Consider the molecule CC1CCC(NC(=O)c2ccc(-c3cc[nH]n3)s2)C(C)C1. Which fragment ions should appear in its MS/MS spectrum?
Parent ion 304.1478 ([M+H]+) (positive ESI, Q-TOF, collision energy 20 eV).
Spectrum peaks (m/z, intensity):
- dominant (30-100%): 194.039 304.149
- intermediate (5-30%): 151.033 177.012 196.036
- minor (0-5%): 69.070 111.117
CCS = 176.1
